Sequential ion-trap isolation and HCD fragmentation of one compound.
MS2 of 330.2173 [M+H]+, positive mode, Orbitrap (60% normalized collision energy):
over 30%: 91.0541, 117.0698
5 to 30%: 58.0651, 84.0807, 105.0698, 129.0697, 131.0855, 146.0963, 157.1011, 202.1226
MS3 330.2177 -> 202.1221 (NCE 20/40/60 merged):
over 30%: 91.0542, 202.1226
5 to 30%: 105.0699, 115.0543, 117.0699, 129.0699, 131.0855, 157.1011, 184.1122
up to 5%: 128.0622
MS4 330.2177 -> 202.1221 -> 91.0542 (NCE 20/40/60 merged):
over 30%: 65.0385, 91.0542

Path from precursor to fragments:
C19H28N3O2+ -(C6H12N2O)-> C13H16NO+ -(C6H9NO)-> C7H7+
1. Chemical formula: C19H27N3O2
2. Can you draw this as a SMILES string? NC(=O)N1CCCC(C(=O)N2CCCC(c3ccccc3)CC2)C1
